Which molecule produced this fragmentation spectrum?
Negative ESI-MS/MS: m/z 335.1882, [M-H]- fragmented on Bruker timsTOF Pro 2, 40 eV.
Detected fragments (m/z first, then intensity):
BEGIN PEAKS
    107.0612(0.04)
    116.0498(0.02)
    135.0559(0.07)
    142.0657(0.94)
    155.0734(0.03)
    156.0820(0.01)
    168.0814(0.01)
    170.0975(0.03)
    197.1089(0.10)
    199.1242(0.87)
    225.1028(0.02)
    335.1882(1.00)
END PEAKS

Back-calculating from [M-H]-, 335.1882 + 1.0073 yields a neutral mass of 336.1955 Da.
Elemental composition C20H24N4O (+1.4 ppm, RDBE 11), picked from 27 formulas within 10 ppm.
Diagnostic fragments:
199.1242 C13H15N2-, loss of C7H8N2O
197.1089 C13H13N2-, loss of C7H10N2O
142.0657 C10H8N-, loss of C10H15N3O
135.0559 C7H7N2O-, loss of C13H16N2
107.0612 C6H7N2-, loss of C14H16N2O
Q: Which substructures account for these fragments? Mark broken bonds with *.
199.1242 *N1CCC(c2c[nH]c3ccccc23)CC1
197.1089 *N1CCC(c2c[nH]c3ccccc23)CC1
135.0559 *C(=O)Cc1c(C)n[nH]c1C
107.0612 *Cc1c(C)n[nH]c1C
Everything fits Cc1n[nH]c(C)c1CC(=O)N1CCC(c2c[nH]c3ccccc23)CC1, a C20H24N4O molecule.
